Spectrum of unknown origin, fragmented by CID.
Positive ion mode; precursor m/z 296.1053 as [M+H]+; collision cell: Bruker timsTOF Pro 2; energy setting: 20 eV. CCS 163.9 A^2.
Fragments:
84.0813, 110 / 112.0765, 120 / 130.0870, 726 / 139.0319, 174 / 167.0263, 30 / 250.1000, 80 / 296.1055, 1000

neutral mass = 295.0975
precursor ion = C15H19ClNO3+
fragments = 139.0319 C8H8Cl+, 130.0870 C6H12NO2+, 112.0765 C6H10NO+
formula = C15H18ClNO3
rdbe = 7
groups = carboxylic acid, amide, benzene ring, pyrrolidine, aryl chloride
name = 1-[3-(2-chlorophenyl)propanoyl]-3-methylpyrrolidine-3-carboxylic acid
smiles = CC1(C(=O)O)CCN(C(=O)CCc2ccccc2Cl)C1
